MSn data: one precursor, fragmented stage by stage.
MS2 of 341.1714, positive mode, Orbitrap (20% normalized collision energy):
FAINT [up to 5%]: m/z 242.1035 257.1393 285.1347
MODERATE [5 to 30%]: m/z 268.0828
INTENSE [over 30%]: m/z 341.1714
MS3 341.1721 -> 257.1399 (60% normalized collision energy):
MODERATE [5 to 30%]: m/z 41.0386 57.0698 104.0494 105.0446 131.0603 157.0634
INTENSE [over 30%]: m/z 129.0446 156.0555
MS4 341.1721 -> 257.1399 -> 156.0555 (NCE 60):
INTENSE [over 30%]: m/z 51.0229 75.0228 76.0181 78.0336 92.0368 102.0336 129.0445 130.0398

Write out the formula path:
C17H21N6O2+ -(C3H4N2O)-> C14H17N4O+ -(C5H11NO)-> C9H6N3+
{"adduct": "[M+H]+", "formula": "C17H20N6O2", "name": "N-BUTYL-5-METHYL-1-[4-(3-METHYL-1,2,4-OXADIAZOL-5-YL)PYRIDIN-2-YL]-1H-PYRAZOLE-4-CARBOXAMIDE", "smiles": "CCCCNC(=O)c1cnn(-c2cc(-c3nc(C)no3)ccn2)c1C"}
